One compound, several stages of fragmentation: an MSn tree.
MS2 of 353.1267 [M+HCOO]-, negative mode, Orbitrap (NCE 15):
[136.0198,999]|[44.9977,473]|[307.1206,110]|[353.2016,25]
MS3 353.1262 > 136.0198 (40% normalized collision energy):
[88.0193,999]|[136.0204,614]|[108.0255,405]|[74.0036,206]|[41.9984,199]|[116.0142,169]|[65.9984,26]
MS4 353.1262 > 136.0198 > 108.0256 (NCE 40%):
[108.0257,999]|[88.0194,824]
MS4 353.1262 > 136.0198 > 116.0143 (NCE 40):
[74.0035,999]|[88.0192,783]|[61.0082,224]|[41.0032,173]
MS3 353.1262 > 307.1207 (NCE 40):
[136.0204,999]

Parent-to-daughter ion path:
C15H18FN4O5- -(CH2O2)-> C14H16FN4O3-
{"formula": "C14H17FN4O3", "smiles": "c1(F)ccc2onc(CNC(=O)N3CCOC(CN)C3)c2c1"}
